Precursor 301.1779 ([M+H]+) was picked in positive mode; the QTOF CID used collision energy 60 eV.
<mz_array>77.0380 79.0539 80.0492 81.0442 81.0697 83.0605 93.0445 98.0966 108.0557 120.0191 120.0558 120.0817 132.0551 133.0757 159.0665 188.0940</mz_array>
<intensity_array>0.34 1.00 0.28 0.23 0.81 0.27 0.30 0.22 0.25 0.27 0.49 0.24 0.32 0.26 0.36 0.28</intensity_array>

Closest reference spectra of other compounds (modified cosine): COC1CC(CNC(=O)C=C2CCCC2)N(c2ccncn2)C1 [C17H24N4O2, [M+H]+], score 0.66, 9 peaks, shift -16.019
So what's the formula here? C15H20N6O
Report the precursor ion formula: C15H21N6O+
Give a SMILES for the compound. CC1CCC(C(N)=O)CN1c1cncc(-n2ccnc2C)n1
